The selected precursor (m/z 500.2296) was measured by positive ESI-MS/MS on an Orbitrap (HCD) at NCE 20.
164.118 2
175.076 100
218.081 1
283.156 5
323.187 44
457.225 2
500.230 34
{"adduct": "[M+H]+", "formula": "C28H29N5O4", "fragments": "323.187 C19H23N4O+; 283.156 C16H19N4O+; 175.076 C11H11O2+", "class": "Piperazines", "smiles": "COc1cccc2c1OC1(C)CC2NC(=O)N1c1cccc(C(=O)N2CCN(c3ccccn3)CC2)c1"}
